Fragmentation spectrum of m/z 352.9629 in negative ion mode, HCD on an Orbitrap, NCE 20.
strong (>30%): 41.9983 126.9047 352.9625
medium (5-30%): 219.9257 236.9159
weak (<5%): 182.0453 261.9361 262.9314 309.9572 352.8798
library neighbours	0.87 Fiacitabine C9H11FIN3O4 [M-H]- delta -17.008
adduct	[M-H]-
formula	C9H11IN2O5
diagnostic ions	126.9047 = iodide; 41.9983 = cyanate
groups	alcohol, pyrimidine
smiles	O=c1[nH]c(=O)n(C2CC(O)C(CO)O2)cc1I
name	idoxuridine
